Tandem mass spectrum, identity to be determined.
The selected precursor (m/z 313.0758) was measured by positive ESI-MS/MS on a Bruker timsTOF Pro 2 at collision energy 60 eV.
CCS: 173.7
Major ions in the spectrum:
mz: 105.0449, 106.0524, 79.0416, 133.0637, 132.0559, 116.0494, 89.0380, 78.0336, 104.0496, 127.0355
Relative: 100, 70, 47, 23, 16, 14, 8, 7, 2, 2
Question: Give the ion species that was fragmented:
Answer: [M+H]+
Question: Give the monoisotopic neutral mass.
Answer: 312.0681
Question: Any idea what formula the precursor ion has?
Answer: C15H13N4O2S+
Question: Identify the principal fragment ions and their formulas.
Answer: 132.0559 C7H6N3+; 116.0494 C8H6N+; 89.0380 C7H5+
Question: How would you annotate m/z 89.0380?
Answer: C7H5+
Question: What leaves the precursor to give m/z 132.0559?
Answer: C8H7NO2S
Question: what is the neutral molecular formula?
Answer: C15H12N4O2S
Question: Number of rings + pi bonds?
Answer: 12
Question: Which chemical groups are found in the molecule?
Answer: aniline nitrogen; nitrile; sulfonamide; benzene ring; pyrazole
Question: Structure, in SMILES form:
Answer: N#Cc1ccccc1CS(=O)(=O)Nc1ccc2[nH]ncc2c1
